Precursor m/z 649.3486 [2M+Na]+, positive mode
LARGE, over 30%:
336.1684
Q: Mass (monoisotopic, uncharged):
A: 313.1790
Q: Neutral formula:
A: C18H23N3O2
Q: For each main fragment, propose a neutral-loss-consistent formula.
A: 336.1684 C18H23N3NaO2+
Q: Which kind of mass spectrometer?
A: Bruker timsTOF Pro 2
Q: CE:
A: 20 eV
Q: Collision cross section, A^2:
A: 256.1
